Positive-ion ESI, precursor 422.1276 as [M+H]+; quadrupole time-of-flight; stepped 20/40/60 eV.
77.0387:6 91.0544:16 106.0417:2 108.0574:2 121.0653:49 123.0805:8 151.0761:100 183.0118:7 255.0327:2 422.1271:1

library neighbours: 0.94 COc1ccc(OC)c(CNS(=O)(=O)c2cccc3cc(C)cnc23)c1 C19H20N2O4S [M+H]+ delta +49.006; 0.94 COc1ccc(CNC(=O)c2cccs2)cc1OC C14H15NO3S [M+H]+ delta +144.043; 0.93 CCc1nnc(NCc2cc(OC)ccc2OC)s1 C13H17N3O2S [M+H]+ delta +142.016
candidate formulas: C20H23NO7S (+1.9 ppm), C18H26ClF2N3S2 (-5.1 ppm), C13H23F4N5O2S2 (-6.2 ppm), C17H19N5O8 (-7.2 ppm); 195 CHNOPSFCl formulas within 10 ppm
formula: C20H23NO7S
fragments: 183.0118 C8H7O3S+, 151.0761 C9H11O2+, 123.0805 C8H11O+, 121.0653 C8H9O+, 91.0544 C7H7+
smiles: COc1ccc(OC)c(CNC(=O)CCS(=O)(=O)c2ccc3c(c2)OCCO3)c1
